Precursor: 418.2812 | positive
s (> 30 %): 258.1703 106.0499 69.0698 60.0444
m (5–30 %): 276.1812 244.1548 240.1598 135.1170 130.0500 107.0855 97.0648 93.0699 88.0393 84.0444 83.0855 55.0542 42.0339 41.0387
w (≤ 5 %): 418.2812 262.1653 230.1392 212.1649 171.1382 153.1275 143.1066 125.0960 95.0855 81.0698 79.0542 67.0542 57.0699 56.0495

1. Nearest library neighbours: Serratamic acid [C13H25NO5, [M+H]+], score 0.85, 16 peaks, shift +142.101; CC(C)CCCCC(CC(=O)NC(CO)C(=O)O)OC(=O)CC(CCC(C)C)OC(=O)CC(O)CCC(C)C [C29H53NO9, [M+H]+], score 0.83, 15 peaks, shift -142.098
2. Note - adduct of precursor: [M+H]+
3. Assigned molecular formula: C21H39NO7
4. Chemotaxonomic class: Organic acids and derivatives > Carboxylic acids and derivatives > Amino acids, peptides, and analogues
5. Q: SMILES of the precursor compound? CC(C)CCCCC(CC(=O)NC(CO)C(=O)O)OC(=O)CC(O)CCC(C)C
6. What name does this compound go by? 3-hydroxy-2-[[3-(3-hydroxy-6-methylheptanoyl)oxy-8-methylnonanoyl]amino]propanoic acid
7. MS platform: Orbitrap ID-X, MSn scans merged into one pseudo-MS2
8. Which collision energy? merged NCE 15/20/40/60
